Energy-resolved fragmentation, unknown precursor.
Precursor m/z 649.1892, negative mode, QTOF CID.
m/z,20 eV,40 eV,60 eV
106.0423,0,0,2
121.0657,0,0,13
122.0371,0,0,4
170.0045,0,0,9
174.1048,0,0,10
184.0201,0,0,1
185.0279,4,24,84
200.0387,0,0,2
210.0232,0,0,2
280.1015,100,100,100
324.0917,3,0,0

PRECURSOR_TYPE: [2M-H]-. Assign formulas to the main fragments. 280.1015 C14H18NO3S-; 185.0279 C8H9O3S-; 121.0657 C8H9O-. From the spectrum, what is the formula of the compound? C15H19NO5S. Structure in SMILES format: COc1ccc(S(=O)(=O)N2CC=C(C)CC2)c(CC(=O)O)c1.
